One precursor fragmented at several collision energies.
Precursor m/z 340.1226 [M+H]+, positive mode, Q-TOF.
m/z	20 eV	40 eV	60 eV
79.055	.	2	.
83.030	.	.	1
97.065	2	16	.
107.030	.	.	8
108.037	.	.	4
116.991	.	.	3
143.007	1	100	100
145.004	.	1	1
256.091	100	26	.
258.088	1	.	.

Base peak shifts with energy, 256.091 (C13H16ClFNO+) first, then 143.007 (C7H5ClF+) at the top of the ramp.
{"fragments": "256.091 C13H16ClFNO+; 143.007 C7H5ClF+; 97.065 C6H9O+", "formula": "C16H19ClFN3O2", "smiles": "Cc1noc(C(NCc2cccc(Cl)c2F)C2CCOCC2)n1"}
